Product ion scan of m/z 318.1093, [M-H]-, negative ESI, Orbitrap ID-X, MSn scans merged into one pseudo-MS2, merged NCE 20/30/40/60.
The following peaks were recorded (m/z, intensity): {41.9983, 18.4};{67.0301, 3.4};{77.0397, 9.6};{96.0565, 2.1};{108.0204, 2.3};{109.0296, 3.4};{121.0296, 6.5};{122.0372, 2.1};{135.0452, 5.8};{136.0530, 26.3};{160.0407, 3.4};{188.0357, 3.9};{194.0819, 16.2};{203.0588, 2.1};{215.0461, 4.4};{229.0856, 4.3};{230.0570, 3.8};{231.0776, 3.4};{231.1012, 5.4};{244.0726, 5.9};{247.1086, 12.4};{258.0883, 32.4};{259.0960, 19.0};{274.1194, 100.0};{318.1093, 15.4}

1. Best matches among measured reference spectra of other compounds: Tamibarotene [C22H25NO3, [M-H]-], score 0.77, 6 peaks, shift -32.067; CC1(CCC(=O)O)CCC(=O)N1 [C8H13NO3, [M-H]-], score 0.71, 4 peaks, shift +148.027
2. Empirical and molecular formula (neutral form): C15H17N3O5
3. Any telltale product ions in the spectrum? 41.9983 = cyanate
4. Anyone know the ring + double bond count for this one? 9
5. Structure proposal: COc1cc(C(=O)Nc2cnn(CC(=O)O)c2)cc(OC)c1C
